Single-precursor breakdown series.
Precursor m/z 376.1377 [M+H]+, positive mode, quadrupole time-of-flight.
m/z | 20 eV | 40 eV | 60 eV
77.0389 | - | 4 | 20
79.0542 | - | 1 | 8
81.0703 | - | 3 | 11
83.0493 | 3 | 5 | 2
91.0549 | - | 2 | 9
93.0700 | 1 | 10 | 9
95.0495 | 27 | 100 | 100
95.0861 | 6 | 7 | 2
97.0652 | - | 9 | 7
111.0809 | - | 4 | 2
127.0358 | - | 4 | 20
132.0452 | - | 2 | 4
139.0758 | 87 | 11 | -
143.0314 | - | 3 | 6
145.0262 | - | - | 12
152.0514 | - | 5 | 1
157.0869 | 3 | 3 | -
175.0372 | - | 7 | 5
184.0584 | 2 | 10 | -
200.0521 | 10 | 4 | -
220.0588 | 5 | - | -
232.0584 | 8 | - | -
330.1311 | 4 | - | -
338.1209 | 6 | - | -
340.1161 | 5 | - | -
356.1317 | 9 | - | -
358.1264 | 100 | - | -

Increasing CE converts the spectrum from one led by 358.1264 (C17H19F3NO4+) to one led by 95.0495 (C6H7O+).
{"fragments": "358.1264 C17H19F3NO4+; 145.0262 C7H4F3+; 139.0758 C8H11O2+; 127.0358 C7H5F2+; 95.0495 C6H7O+; 93.0700 C7H9+; 81.0703 C6H9+; 77.0389 C6H5+", "formula": "C17H20F3NO5", "smiles": "O=C(COc1ccccc1C(F)(F)F)NCC(C(=O)O)C1CCOCC1", "name": "2-(oxan-4-yl)-3-{2-[2-(trifluoromethyl)phenoxy]acetamido}propanoic acid"}
